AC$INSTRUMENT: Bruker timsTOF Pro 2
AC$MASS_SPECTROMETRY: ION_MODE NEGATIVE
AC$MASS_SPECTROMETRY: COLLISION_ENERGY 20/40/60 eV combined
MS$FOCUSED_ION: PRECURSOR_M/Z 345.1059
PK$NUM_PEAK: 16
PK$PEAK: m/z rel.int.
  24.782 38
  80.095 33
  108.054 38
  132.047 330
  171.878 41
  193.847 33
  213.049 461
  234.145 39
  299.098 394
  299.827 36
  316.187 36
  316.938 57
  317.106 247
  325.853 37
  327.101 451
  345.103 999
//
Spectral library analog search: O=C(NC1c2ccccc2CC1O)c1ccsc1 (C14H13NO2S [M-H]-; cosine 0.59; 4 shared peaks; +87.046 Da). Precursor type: [M-H]-. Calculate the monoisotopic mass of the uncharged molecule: 346.1129. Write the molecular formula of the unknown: C18H16F2N2O3. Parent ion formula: C18H15F2N2O3-. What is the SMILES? O=C(CNC(=O)c1cc(F)cc(F)c1)NC1c2ccccc2CC1O. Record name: 2-[(3,5-difluorophenyl)formamido]-N-(2-hydroxy-2,3-dihydro-1H-inden-1-yl)acetamide.
